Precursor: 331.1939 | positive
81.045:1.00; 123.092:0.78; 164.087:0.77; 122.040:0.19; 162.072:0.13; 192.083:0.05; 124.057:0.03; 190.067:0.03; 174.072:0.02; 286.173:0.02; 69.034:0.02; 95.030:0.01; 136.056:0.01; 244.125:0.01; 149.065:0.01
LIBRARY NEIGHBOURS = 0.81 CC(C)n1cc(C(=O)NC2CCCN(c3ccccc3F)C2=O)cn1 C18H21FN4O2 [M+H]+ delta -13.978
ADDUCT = [M+H]+
CANDIDATE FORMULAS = C15H24F2N4O2 (-0.3 ppm), C18H23FN4O (+3.1 ppm), C13H29F2N2O3P (-5.3 ppm), C21H22N4 (+6.6 ppm); 28 CHNOPSFCl formulas within 10 ppm
FORMULA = C18H23FN4O
FRAGMENTS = 192.083 C11H11FNO+; 164.087 C10H11FN+; 162.072 C10H9FN+; 123.092 C7H11N2+; 122.040 C7H5FN+
GROUPS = amide; aniline nitrogen; benzene ring; pyrrolidine; pyrazole; aryl fluoride
SMILES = CC(C)n1ccc(CNC(=O)C2CCN(c3ccccc3F)C2)n1
NAME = 1-(2-fluorophenyl)-N-{[1-(propan-2-yl)-1H-pyrazol-3-yl]methyl}pyrrolidine-3-carboxamide
INSTRUMENT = Bruker timsTOF Pro 2
COLLISION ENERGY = 40 eV
CCS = 185.3
